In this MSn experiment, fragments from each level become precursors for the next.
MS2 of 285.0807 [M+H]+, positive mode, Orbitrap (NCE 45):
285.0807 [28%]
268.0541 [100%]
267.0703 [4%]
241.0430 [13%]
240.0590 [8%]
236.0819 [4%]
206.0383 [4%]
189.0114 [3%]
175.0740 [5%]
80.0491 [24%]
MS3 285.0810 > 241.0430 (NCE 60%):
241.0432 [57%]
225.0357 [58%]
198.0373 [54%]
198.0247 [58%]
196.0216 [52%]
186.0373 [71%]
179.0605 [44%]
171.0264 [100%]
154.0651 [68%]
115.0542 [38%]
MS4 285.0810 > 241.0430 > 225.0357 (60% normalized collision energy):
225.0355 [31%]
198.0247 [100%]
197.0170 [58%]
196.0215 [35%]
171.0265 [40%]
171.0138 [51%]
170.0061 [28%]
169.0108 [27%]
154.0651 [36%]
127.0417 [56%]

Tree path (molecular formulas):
C14H13N4OS+ -(CH4N2)-> C13H9N2OS+
FORMULA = C14H12N4OS
SMILES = Cc1ccc2[nH]c(N)nc(=O)c2c1Sc1ccncc1
NAME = Nolatrexed
